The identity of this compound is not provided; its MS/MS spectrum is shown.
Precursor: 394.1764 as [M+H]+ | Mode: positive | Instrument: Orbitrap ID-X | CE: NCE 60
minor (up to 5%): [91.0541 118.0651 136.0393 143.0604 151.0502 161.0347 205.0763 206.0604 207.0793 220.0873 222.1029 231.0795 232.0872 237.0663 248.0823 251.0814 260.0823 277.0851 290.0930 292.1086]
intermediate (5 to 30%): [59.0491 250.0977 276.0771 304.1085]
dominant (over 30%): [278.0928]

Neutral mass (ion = [M+H]+): 394.1764 - 1.0073 = 393.1691 Da.
Entry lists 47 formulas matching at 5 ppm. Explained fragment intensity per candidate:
C13H25FN7O4P +0.4 ppm, 95%
C22H23N3O4 +0.7 ppm, 100%
C12H21F2N9O4 +1.7 ppm, 93%
With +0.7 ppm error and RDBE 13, C22H23N3O4 fits the fragments better than the alternatives.
The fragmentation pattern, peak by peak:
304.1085 C18H14N3O2+, loss of C4H10O2
278.0928 C16H12N3O2+, loss of C6H12O2
276.0771 C16H10N3O2+, loss of C6H14O2
250.0977 C15H12N3O+, loss of C7H12O3
248.0823 C15H10N3O+, loss of C7H14O3
118.0651 C8H8N+, loss of C14H16N2O4
59.0491 C3H7O+, loss of C19H17N3O3
Everything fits Erlotinib, C22H23N3O4, SMILES C#Cc1cccc(Nc2ncnc3cc(OCCOC)c(OCCOC)cc23)c1.
Is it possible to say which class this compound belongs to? Diazanaphthalenes / Benzodiazines
